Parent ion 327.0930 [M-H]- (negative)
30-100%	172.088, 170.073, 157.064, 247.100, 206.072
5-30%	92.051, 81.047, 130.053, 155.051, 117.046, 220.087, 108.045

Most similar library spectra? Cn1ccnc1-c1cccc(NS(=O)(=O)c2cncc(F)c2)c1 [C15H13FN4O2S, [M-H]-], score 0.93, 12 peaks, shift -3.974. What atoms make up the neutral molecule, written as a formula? C16H16N4O2S. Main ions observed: 172.088 C10H10N3-, 170.073 C10H8N3-, 92.051 C6H6N-, 81.047 C4H5N2-. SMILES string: Cc1ccc(S(=O)(=O)Nc2cccc(-c3nccn3C)c2)cn1. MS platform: Bruker timsTOF Pro 2. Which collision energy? 60 eV. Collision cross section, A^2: 176.6.
